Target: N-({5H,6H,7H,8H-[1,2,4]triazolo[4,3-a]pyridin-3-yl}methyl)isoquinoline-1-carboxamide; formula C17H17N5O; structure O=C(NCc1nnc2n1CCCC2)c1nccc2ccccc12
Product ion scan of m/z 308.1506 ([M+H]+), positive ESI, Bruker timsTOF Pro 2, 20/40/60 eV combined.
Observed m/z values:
mz,intensity
82.0652,5
93.0575,3
101.0392,4
124.0876,8
128.0501,78
130.0652,9
136.0874,63
156.0449,5
179.0935,14
185.0719,4
308.1515,100
Ion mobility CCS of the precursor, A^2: 175.8
